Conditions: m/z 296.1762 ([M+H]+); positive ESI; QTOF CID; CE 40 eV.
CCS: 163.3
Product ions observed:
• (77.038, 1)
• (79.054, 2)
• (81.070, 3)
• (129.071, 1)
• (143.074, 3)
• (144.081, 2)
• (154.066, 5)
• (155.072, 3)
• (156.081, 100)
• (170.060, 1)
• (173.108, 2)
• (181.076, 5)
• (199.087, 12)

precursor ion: C18H22N3O+
fragments: 199.087 C12H11N2O+, 181.076 C12H9N2+, 156.081 C11H10N+, 155.072 C11H9N+, 154.066 C11H8N+, 81.070 C6H9+
formula: C18H21N3O
groups: amide, primary amine, benzene ring, pyridine
smiles: NC1CC(C(=O)NCCc2ccc3ncccc3c2)C2CC12
name: rac-(1R,2R,4S,5S)-4-amino-N-[2-(quinolin-6-yl)ethyl]bicyclo[3.1.0]hexane-2-carboxamide
